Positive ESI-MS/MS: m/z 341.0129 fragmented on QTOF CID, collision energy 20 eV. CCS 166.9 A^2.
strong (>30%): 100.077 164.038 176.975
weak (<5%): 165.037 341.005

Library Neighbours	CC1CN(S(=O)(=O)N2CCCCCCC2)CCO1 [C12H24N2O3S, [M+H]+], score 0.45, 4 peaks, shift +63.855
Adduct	[M+H]+
Formula	C11H14Cl2N2O4S
Smiles	Clc1cc(Cl)c(O)cc1NS(=O)(=O)N1CCCOCC1
